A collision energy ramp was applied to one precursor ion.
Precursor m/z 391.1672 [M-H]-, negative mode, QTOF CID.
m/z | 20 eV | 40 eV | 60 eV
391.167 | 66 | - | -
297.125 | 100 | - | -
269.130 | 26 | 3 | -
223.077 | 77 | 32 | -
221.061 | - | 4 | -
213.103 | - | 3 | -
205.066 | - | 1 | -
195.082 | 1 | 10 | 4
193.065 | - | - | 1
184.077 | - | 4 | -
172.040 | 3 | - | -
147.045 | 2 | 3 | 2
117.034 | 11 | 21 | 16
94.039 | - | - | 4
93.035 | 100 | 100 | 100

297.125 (C17H17N2O3-) dominates at low energy and 93.035 (C6H5O-) at high energy.
Fragments	297.125 C17H17N2O3-, 269.130 C16H17N2O2-, 223.077 C15H11O2-, 195.082 C14H11O-, 117.034 C8H5O-, 93.035 C6H5O-
Formula	C23H24N2O4
Smiles	CCC(=O)N1CCC(NC(=O)c2oc3ccccc3c2COc2ccccc2)C1
Name	3-(phenoxymethyl)-N-(1-propanoylpyrrolidin-3-yl)-1-benzofuran-2-carboxamide
